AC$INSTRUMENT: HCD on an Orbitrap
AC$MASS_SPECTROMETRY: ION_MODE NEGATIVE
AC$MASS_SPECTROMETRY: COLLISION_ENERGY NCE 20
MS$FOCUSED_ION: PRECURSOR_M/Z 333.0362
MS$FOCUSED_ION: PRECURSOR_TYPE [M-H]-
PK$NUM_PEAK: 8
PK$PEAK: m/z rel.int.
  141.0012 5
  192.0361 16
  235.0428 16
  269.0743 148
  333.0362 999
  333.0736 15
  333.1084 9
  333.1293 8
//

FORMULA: C15H14N2O3S2
SMILES: Cc1sc2nc(CS(=O)(=O)c3ccccc3)[nH]c(=O)c2c1C
